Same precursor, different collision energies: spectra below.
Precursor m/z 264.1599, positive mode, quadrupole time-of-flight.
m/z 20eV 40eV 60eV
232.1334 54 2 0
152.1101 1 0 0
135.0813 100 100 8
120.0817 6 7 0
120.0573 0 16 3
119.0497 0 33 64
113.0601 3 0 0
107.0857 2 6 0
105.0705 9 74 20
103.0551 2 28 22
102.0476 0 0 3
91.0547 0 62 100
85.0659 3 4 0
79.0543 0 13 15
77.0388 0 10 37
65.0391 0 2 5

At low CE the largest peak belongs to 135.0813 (C9H11O+); by high CE, 91.0547 (C7H7+) is largest.
PRECURSOR_TYPE:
[M+H]+
What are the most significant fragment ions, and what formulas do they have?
232.1334 C14H18NO2+, 135.0813 C9H11O+, 120.0573 C8H8O+, 119.0497 C8H7O+, 105.0705 C8H9+, 103.0551 C8H7+, 91.0547 C7H7+, 79.0543 C6H7+
Assigned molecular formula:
C15H21NO3
Annotated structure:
C(NC(=O)C1CCOCC1)c1ccc(COC)cc1
